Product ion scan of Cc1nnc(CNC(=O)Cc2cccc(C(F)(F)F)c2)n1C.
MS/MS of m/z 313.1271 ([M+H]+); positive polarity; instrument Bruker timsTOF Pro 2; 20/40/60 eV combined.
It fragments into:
313.128[100%] [C14H16F3N4O+]  293.122[23%] [C14H15F2N4O+]  196.058[22%] [C10H8F2NO+]  167.031[43%] [C9H5F2O+]  159.042[23%] [C8H6F3+]  141.052[10%] [C8H7F2+]  139.035[3%] [C8H5F2+]  127.098[40%] [C5H11N4+]  119.029[5%] [C8H4F+]  110.072[34%] [C5H8N3+]  109.045[6%] [C7H6F+]  98.072[43%] [C4H8N3+]
